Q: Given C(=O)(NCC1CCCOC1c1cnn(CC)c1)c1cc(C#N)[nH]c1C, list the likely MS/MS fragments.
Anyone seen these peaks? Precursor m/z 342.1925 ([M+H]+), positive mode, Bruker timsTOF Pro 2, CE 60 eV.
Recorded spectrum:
M/Z = 133.041; 109.077; 94.066; 81.046; 107.063; 121.078; 135.093; 149.108; 105.045; 119.061; 181.134; 80.050
Rel. Int. = 100; 31; 25; 25; 18; 18; 15; 14; 11; 10; 10; 9
CCS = 192.9
